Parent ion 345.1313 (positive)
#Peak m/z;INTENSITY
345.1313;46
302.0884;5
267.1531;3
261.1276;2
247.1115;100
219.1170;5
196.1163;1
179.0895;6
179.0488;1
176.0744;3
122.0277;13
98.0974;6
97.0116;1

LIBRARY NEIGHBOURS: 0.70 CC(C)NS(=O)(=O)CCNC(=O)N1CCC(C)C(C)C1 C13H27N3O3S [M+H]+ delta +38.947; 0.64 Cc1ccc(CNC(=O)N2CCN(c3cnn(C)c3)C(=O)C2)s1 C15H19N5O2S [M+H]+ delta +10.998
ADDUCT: [M+H]+
CANDIDATE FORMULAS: C8H13F5N10 (-1.3 ppm), C15H24N2O3S2 (+3.5 ppm), C15H27ClF2S2 (+8.6 ppm); 77 CHNOPSFCl formulas within 10 ppm
FORMULA: C15H24N2O3S2
GROUPS: amide, sulfonamide, thiophene
SMILES: O=S(C)(=O)N(C)CC(=O)N1CCCCCC1Cc1cccs1
INSTRUMENT: Bruker timsTOF Pro 2
COLLISION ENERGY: 20 eV
CCS: 172.6
